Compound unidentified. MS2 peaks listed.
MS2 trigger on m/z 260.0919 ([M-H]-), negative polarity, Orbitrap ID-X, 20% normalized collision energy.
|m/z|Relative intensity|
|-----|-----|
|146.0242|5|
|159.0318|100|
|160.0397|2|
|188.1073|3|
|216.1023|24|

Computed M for [M-H]-: 260.0919 + 1.0073 = 261.0992
Even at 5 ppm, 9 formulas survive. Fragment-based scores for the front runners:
C8H16N5O3P +0.4 ppm, 76%
C7H12FN7O3 +2.3 ppm, 80%
C14H15NO4 -3.6 ppm, 100%
C6H17ClFN5O3 -4.7 ppm, 23%
Of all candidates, C14H15NO4 explains the product ions best (-3.6 ppm, RDBE 8).
Proposed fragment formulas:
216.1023 C13H14NO2-, loss of carbon dioxide (CO2)
188.1073 C12H14NO-, loss of C2O3
159.0318 C9H5NO2-, loss of C5H9O2
146.0242 C8H4NO2-, loss of C6H10O2
Each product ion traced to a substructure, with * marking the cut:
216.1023 *C(CCCC)N1C(=O)c2ccccc2C1=O
159.0318 *C(*)N1C(=O)c2ccccc2C1=O
146.0242 *N1C(=O)c2ccccc2C1=O
Best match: CCCCC(C(=O)O)N1C(=O)c2ccccc2C1=O [C14H15NO4]
Stereo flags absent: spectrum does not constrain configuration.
